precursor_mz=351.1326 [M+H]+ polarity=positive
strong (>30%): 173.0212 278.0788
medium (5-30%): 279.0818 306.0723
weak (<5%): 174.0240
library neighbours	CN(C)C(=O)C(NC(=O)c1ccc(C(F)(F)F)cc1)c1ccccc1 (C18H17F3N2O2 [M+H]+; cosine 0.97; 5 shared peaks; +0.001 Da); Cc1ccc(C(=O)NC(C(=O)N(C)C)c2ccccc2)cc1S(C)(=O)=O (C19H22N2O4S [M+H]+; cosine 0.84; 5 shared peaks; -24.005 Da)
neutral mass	350.1242
formula	C18H17F3N2O2
groups	amide; benzene ring; trifluoromethyl
smiles	CN(C)C(=O)C(NC(=O)c1ccccc1C(F)(F)F)c1ccccc1
name	N,N-dimethyl-2-phenyl-2-{[2-(trifluoromethyl)phenyl]formamido}acetamide
instrument	Bruker timsTOF Pro 2
collision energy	20 eV
ccs	171.4
